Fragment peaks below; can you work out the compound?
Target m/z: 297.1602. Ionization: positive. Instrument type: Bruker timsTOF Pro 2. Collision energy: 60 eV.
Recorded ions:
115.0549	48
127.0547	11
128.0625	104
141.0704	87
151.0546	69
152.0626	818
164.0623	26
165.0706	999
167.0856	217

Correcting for [M+H]+, the parent compound comes out at 297.1602 - 1.0073 = 296.1529 Da.
There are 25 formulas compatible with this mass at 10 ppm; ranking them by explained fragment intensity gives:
C18H20N2O2 +1.5 ppm, 100%
C11H17FN8O +6.7 ppm, 100%
C10H24N4O4S +3.7 ppm, 93%
C9H22FN6O2P +1.1 ppm, 65%
C8H18F2N8O2 +2.9 ppm, 65%
Tie-break: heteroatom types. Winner C18H20N2O2 (+1.5 ppm, RDBE 10); runner-up C11H17FN8O needs more element kinds.
Interpreting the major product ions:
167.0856 C13H11+, loss of C5H10N2O2
165.0706 C13H9+, loss of C5H12N2O2
152.0626 C12H8+, loss of C6H13N2O2
151.0546 C12H7+, loss of C6H14N2O2
128.0625 C10H8+, loss of C8H13N2O2
Identity: 4-({[1,1'-biphenyl]-3-yl}methyl)morpholine-2-carboxamide, C18H20N2O2, structure NC(=O)C1CN(Cc2cccc(-c3ccccc3)c2)CCO1.
